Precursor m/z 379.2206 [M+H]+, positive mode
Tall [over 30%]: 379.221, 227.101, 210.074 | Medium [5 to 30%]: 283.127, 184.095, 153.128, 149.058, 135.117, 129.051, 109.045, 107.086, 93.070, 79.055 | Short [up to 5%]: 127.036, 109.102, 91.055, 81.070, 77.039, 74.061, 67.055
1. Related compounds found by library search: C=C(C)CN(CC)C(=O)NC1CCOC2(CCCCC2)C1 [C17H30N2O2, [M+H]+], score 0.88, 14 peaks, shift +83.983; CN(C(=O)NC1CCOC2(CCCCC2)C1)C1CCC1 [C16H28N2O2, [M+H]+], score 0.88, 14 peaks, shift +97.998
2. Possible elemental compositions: C18H29F3N2O3 (+0.8 ppm), C23H32ClFO (+2.0 ppm), C21H28F2N2O2 (+3.8 ppm), C18H32ClF5 (+5.4 ppm), C24H27FN2O (+6.8 ppm); 47 CHNOPSFCl formulas within 10 ppm
3. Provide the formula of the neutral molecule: C18H29F3N2O3
4. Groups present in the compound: alcohol; urea; piperidine; trifluoromethyl
5. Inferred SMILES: O=C(NC1CCOC2(CCCCC2)C1)N1CCCC(C(O)C(F)(F)F)C1
6. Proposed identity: N-{1-oxaspiro[5.5]undecan-4-yl}-3-(2,2,2-trifluoro-1-hydroxyethyl)piperidine-1-carboxamide
7. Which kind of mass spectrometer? Bruker timsTOF Pro 2
8. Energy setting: 20/40/60 eV combined
9. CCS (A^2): 185.8
